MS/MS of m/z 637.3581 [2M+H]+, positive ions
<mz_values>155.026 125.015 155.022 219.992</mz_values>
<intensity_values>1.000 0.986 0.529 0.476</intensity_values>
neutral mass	318.1744
formula	C18H23FN2O2
smiles	CCC(CC)c1cc(CNC(=O)CCc2ccc(F)cc2)on1
instrument	Bruker timsTOF Pro 2
collision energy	60 eV
ccs	235.7
